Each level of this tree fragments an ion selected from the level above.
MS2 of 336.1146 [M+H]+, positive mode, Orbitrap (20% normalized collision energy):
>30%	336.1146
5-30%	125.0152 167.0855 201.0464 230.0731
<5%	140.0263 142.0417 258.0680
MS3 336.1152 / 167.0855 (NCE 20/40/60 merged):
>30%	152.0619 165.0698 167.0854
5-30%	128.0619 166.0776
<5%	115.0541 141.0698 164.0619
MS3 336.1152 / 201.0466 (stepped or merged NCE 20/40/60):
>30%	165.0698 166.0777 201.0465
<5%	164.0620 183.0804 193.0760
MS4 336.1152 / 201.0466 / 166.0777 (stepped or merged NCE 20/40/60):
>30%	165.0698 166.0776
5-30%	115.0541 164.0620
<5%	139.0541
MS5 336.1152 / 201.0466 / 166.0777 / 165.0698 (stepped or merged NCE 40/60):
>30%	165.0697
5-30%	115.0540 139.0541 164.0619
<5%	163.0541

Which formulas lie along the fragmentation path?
C21H19ClNO+, minus C8H8ClNO gives C13H11+
What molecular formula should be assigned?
C21H18ClNO
Structure, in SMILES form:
c1cccc(C(C(=O)NCc2ccccc2Cl)c2ccccc2)c1
